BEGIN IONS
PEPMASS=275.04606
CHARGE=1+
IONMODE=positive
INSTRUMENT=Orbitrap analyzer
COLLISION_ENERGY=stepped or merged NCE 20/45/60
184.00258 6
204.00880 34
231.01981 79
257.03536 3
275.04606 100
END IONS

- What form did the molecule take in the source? [M+H]+
- Annotate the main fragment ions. 231.01981 C9H6F3N2S+; 204.00880 C8H5F3NS+; 184.00258 C8H4F2NS+
- From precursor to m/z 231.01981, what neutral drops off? C2H4O
- What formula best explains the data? C11H9F3N2OS
- How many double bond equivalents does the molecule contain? 7
- Groups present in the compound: alcohol; aniline nitrogen; benzene ring; thiazole; trifluoromethyl
- Output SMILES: OC1CN(c2nc3cc(C(F)(F)F)ccc3s2)C1
